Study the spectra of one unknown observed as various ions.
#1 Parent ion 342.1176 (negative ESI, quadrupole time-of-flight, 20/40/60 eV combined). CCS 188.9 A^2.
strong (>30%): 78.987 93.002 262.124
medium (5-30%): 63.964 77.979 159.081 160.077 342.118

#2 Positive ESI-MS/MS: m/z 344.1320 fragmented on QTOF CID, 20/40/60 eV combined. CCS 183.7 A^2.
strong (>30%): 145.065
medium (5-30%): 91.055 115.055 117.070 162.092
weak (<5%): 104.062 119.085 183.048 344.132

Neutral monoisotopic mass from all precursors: 343.1249 from 342.1176 as [M-H]-, 343.1247 from 344.1320 as [M+H]+.
{"formula": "C19H21NO3S", "fragments": "from the [M-H]- precursor, 262.124 C18H16NO-, 93.002 C2H5O2S-, 78.987 CH3O2S-, 77.979 CH2O2S-, 63.964 O2S-", "smiles": "c1(C(=O)NC(CS(C)(=O)=O)c2ccccc2)ccc2c(c1)CCC2"}
